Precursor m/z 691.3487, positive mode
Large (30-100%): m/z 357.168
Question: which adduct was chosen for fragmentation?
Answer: [2M+Na]+
Question: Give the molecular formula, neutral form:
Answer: C20H22N4O
Question: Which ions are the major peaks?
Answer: 357.168 C20H22N4NaO+
Question: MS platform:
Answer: Bruker timsTOF Pro 2
Question: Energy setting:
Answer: 40 eV
Question: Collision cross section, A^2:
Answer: 248.8
